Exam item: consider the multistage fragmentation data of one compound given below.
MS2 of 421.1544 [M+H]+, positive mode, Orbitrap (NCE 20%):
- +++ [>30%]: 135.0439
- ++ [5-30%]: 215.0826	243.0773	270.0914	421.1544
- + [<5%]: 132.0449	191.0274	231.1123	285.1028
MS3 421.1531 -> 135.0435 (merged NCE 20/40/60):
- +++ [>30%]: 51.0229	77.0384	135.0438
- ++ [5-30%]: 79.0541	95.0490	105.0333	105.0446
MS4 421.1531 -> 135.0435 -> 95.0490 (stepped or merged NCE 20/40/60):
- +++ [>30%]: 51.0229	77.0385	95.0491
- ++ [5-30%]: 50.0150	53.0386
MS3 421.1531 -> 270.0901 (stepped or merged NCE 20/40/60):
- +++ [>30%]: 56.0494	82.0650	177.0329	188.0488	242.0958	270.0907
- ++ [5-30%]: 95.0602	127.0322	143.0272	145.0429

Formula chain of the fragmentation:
C19H25N4O5S+ -(C11H18N4O3S)-> C8H7O2+ -(C2O)-> C6H7O+
C19H25N4O5S+ -(C8H9NO2)-> C11H16N3O3S+
Predicted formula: C19H24N4O5S. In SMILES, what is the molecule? CCn1cnc(S(=O)(=O)N2CCC(C(=O)NCc3ccc4c(c3)OCO4)CC2)c1. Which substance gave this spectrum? N-[(2H-1,3-BENZODIOXOL-5-YL)METHYL]-1-[(1-ETHYL-1H-IMIDAZOL-4-YL)SULFONYL]PIPERIDINE-4-CARBOXAMIDE.
